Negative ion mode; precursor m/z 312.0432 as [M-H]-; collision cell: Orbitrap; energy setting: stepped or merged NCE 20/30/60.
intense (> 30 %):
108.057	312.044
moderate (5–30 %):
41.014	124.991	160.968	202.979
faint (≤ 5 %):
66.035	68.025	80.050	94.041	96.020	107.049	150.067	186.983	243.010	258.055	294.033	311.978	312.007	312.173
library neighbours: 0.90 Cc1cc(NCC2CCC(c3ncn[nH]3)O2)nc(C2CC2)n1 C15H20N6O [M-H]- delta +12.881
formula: C12H13Cl2N5O
smiles: Clc1cnc(NCC2CCC(c3ncn[nH]3)O2)c(Cl)c1
name: 3,5-dichloro-N-{[(2R,5S)-5-(1H-1,2,4-triazol-5-yl)oxolan-2-yl]methyl}pyridin-2-amine
